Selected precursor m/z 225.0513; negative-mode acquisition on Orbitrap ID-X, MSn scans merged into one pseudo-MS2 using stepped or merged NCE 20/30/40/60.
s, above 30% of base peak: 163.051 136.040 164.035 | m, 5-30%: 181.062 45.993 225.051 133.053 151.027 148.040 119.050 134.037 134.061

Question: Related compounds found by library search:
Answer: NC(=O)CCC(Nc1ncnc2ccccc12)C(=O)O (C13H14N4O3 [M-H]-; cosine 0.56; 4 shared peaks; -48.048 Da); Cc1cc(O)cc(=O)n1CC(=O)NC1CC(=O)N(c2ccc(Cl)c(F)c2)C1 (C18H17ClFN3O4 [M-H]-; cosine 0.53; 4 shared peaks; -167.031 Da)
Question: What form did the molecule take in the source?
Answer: [M-H]-
Question: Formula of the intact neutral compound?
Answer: C9H10N2O5
Question: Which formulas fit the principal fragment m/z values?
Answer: 181.062 C8H9N2O3-, 164.035 C8H6NO3-, 163.051 C8H7N2O2-, 136.040 C7H6NO2-, 45.993 NO2-
Question: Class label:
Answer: Organic acids and derivatives > Carboxylic acids and derivatives > Amino acids, peptides, and analogues
Question: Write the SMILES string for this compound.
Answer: NC(Cc1ccc(O)c([N+](=O)[O-])c1)C(=O)O
Question: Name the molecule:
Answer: 3-Nitro-L-tyrosine
